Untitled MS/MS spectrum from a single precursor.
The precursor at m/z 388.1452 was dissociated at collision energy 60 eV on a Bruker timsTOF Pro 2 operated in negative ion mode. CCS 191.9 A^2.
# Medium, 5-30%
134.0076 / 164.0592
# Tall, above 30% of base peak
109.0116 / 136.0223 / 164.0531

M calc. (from [M+HCOO]-): 388.1452 - 44.9982 = 343.1470 Da
Taking C17H21N5OS from the 50 candidates at 10 ppm (+0.9 ppm error, RDBE 10).
Here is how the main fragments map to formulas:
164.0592 C6H6N5O-, loss of C12H16O2S
164.0531 C9H10NS-, loss of C9H12N4O3
136.0223 C7H6NS-, loss of C11H16N4O3
134.0076 C7H4NS-, loss of C11H18N4O3
109.0116 C6H5S-, loss of C12H17N5O3
Proposed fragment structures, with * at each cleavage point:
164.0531 *NC1CCSc2ccccc21
109.0116 *Sc1ccccc1*
Match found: C17H21N5OS / N(Cc1nnc2n1CCCC2)C(=O)NC1CCSc2ccccc21
